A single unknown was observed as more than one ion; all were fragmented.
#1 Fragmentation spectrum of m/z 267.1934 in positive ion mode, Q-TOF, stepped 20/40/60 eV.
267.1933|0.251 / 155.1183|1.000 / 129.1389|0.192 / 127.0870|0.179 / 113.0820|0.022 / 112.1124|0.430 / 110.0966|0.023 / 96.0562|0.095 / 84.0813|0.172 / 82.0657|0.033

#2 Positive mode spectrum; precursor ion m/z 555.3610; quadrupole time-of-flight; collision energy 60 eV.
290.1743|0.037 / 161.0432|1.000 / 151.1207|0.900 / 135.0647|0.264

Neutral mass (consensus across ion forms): 266.1861 from 267.1934 as [M+H]+, 266.1859 from 555.3610 as [2M+Na]+
Q: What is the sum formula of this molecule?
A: C12H22N6O
Q: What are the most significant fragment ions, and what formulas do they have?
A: from the [2M+Na]+ precursor, 161.0432 C5H6N4NaO+, 151.1207 C7H16N2Na+, 135.0647 C4H8N4Na+
Q: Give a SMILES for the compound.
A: CCN1CCCC1CNC(=O)NCc1ncn(C)n1
Q: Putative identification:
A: 3-[(1-ethylpyrrolidin-2-yl)methyl]-1-[(1-methyl-1H-1,2,4-triazol-3-yl)methyl]urea
